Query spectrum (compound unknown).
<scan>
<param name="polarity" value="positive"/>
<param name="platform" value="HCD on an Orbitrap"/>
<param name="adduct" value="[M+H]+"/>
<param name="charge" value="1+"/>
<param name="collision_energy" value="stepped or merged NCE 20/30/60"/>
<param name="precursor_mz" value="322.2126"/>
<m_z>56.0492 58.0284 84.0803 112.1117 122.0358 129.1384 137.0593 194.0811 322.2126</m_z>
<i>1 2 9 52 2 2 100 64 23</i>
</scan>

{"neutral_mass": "321.2052", "fragments": "194.0811 C10H12NO3+; 137.0593 C8H9O2+; 112.1117 C7H14N+", "formula": "C17H27N3O3", "rdbe": "6", "groups": "amide, methoxy, secondary amine, tertiary amine, benzene ring, pyrrolidine", "smiles": "CCN1CCCC1CNCc1ccc(OCC(N)=O)c(OC)c1", "name": "2-[4-({[(1-ethyl-2-pyrrolidinyl)methyl]amino}methyl)-2-methoxyphenoxy]acetamide"}
